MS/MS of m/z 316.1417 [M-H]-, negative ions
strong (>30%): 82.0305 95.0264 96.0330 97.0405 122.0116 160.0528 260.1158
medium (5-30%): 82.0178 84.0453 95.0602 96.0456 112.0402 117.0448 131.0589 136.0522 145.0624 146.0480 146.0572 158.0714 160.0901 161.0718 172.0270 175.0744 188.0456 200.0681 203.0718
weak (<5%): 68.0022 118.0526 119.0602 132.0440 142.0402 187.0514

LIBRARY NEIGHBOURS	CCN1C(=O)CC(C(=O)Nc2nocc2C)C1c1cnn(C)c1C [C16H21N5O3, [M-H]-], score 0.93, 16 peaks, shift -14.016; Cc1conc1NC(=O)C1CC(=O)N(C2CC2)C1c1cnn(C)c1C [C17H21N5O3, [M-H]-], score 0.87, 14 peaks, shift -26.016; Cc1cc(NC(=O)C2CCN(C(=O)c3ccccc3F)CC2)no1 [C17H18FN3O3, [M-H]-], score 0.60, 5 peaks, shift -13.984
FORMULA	C15H19N5O3
FRAGMENTS	260.1158 C12H14N5O2-; 160.0528 C8H6N3O-; 97.0405 C4H5N2O-; 95.0264 C4H3N2O-; 82.0305 C4H4NO-
SMILES	Cc1conc1NC(=O)C1CC(=O)N(C)C1c1cnn(C)c1C
INSTRUMENT	Bruker timsTOF Pro 2
COLLISION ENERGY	60 eV
CCS	177.1
